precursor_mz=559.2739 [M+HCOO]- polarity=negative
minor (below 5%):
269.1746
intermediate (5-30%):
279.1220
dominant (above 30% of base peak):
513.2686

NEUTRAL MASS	514.2778
CANDIDATE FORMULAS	C29H40FN2O3P (-0.7 ppm), C31H44ClO2P (-2.0 ppm), C26H42O10 (-4.1 ppm); 96 CHNOPSFCl formulas within 5 ppm
FORMULA	C26H42O10
NEUTRAL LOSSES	CH2O2 (formic acid from the adduct) to 513.2686
RDBE	6
CLASS	Fatty acyl glycosides
GROUPS	carboxylic acid, alcohol, glycoside, epoxide
SMILES	OC(=O)C1(C)CCCC2(C)C1CC(O)C13CC(C)(CCOC4OC(CO)C(O)C(O)C4O)CCC21O3
INSTRUMENT	Orbitrap ID-X
COLLISION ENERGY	NCE 15%
